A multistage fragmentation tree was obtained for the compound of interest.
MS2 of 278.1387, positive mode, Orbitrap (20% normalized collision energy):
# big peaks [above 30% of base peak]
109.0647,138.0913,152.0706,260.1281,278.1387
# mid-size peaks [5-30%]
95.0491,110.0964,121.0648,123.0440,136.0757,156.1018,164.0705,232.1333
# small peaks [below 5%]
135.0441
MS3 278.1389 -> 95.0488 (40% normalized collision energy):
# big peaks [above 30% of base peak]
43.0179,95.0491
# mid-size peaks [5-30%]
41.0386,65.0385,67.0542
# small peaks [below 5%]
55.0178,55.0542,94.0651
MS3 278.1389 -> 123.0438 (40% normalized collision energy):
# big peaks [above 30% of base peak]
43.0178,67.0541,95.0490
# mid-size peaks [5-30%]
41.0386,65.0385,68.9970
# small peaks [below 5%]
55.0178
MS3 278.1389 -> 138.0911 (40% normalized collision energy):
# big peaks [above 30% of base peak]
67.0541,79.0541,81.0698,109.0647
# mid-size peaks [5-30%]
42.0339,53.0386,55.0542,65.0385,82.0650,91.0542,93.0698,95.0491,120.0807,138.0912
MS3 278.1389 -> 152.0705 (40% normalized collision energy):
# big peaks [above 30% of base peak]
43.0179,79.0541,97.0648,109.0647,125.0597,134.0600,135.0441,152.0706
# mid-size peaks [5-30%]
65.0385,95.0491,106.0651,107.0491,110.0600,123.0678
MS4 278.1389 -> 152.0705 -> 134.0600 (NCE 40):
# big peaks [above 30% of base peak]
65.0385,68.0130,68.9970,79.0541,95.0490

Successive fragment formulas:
C15H20NO4+ -(C9H13NO3)-> C6H7O+
C15H20NO4+ -(C8H13NO2)-> C7H7O2+
C15H20NO4+ -(C7H8O3)-> C8H12NO+
C15H20NO4+ -(C7H10O2)-> C8H10NO2+ -(H2O)-> C8H8NO+
What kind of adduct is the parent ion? [M+H]+
Which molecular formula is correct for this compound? C15H19NO4
Proposed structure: Cc1ccc(CC(=O)N2CCC3(CC2)CC3C(=O)O)o1
